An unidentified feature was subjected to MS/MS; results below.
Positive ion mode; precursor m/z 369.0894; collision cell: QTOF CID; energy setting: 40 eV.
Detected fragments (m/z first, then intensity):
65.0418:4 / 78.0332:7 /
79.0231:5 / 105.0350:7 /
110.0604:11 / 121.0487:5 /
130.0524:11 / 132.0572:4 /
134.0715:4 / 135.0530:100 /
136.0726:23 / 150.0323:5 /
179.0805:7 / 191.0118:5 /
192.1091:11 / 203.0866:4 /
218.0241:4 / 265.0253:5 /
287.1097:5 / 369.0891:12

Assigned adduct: [M+Na]+. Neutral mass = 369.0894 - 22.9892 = 346.1002 Da.
Q: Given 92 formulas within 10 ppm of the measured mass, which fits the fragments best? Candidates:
C14H19FN2O5S +0.9 ppm, 98%
C15H15FN6OS -3.0 ppm, 100%
C17H18N2O4S +4.2 ppm, 98%
While C14H19FN2O5S and C15H15FN6OS explain an equal share of the peaks, the assignment goes to C14H19FN2O5S (+0.9 ppm, RDBE 6).
Fragment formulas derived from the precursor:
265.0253 C9H10N2NaO4S+, loss of C5H9FO
191.0118 C5H7N2O4S+, loss of C9H12FNaO
136.0726 C6H11NNaO+, loss of C8H8FNO4S
135.0530 C5H8N2NaO+, loss of C9H11FO4S
110.0604 C6H8NO+, loss of C8H11FNNaO4S
78.0332 C5H4N+, loss of C9H15FNNaO5S
ID: c1c(S(=O)(=O)N2CCCC2(COC)C(N)=O)ccc(F)c1OC  FORMULA: C14H19FN2O5S
